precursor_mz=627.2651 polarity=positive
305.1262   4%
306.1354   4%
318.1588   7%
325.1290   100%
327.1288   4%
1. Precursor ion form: [2M+Na]+
2. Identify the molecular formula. C15H18N4O3
3. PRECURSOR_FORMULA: C30H36N8NaO6+
4. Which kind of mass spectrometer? Bruker timsTOF Pro 2
5. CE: 20 eV
6. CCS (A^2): 244.7
